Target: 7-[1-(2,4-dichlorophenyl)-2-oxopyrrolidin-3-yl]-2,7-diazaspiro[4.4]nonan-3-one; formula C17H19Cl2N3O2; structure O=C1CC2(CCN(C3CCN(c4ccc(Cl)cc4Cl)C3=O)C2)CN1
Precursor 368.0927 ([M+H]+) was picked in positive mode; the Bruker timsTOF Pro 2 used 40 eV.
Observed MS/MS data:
110.0609 65 C6H8NO+
110.0973 31 C7H12N+
122.0980 26 C8H12N+
124.0766 28 C7H10NO+
167.1187 674 C9H15N2O+
173.9880 999 C7H6Cl2N+
179.1188 74 C10H15N2O+
188.0035 24 C8H8Cl2N+
257.0250 41 C11H11Cl2N2O+
309.0555 36 C15H15Cl2N2O+
339.0666 29 C16H17Cl2N2O2+
Ion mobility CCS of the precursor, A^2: 189.7
